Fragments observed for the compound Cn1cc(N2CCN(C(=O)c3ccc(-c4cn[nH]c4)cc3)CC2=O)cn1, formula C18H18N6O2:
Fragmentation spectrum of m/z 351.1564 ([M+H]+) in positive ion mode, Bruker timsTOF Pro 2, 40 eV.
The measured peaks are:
{"mzs": [89.039, 116.050, 143.061, 171.056],
 "intensities": [2, 9, 9, 100]}
